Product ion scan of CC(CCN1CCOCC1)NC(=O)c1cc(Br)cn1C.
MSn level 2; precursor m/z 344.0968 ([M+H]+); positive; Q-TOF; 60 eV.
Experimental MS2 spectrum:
Peak & mass/charge & INTENSITY \\
1 & 185.9553 & 1.00 \\
2 & 157.9609 & 0.18 \\
3 & 130.9502 & 0.07 \\
4 & 78.0348 & 0.03 \\
5 & 79.0422 & 0.03 \\
6 & 100.0765 & 0.03 \\
Collision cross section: 174.2
